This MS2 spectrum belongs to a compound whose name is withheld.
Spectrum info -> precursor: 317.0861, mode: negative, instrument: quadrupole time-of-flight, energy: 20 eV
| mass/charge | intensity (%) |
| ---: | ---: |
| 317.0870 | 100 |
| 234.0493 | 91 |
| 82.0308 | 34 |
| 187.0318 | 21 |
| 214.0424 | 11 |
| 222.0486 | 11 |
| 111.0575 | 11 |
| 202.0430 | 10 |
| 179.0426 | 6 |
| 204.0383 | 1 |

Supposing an [M-H]- ion, M works out to 317.0861 + 1.0073 = 318.0934 Da.
Accurate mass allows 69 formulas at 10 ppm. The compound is C15H12F2N4O2 (+1.7 ppm, 11 rings plus double bonds).
Explained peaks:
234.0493 C11H6F2N3O-, loss of C4H5NO
222.0486 C10H6F2N3O-, loss of C5H5NO
214.0424 C11H5FN3O-, loss of C4H6FNO
187.0318 C10H4FN2O-, loss of C5H7FN2O
179.0426 C9H5F2N2-, loss of C6H6N2O2
Substructure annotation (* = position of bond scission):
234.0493 *CNC(=O)c1c[nH]nc1-c1c(F)cccc1F
222.0486 *NC(=O)c1c[nH]nc1-c1c(F)cccc1F
179.0426 *c1c[nH]nc1-c1c(F)cccc1F
The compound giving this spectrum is 3-(2,6-difluorophenyl)-N-[(5-methyl-1,2-oxazol-3-yl)methyl]-1H-pyrazole-4-carboxamide, C15H12F2N4O2, SMILES Cc1cc(CNC(=O)c2c[nH]nc2-c2c(F)cccc2F)no1.
